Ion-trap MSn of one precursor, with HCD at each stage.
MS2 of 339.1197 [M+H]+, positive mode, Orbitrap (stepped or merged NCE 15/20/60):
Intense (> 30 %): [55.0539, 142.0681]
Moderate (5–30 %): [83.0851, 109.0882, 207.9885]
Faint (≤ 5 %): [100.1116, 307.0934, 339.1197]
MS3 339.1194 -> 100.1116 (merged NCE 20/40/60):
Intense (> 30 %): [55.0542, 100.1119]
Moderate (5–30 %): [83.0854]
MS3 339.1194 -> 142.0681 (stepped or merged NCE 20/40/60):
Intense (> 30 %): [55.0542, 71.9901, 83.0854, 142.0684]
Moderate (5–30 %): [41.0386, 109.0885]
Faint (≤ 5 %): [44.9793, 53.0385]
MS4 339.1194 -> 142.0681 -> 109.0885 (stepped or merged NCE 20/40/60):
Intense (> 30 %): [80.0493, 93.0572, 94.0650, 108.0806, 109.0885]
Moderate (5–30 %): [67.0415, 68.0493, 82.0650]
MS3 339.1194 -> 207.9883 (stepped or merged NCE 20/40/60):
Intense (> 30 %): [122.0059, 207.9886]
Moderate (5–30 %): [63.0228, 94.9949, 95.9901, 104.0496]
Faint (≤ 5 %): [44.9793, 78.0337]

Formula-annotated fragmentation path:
C16H23N2O2S2+ -(C10H9NO2S2)-> C6H14N+
C16H23N2O2S2+ -(C9H11NO2S)-> C7H12NS+ -(HS)-> C7H11N+
C16H23N2O2S2+ -(C7H17NO)-> C9H6NOS2+
1. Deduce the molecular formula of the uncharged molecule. C16H22N2O2S2
2. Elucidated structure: COC(=O)c1c(NC(=S)N2CCCC(C)C2)sc2c1CCC2
